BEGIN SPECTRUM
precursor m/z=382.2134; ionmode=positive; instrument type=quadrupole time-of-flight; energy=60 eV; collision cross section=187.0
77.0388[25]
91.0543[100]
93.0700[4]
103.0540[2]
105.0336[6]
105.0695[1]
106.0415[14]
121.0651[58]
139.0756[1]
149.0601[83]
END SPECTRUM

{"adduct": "[M+H]+", "formula": "C22H27N3O3", "name": "4-(3-methoxy-4-methylbenzoyl)-N-(2-phenylethyl)piperazine-1-carboxamide", "smiles": "COc1cc(C(=O)N2CCN(C(=O)NCCc3ccccc3)CC2)ccc1C"}
